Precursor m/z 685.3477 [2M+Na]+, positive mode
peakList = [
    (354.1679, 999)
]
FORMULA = C19H25NO4
FRAGMENTS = 354.1679 C19H25NNaO4+
INSTRUMENT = Bruker timsTOF Pro 2
COLLISION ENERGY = 60 eV
CCS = 268.4
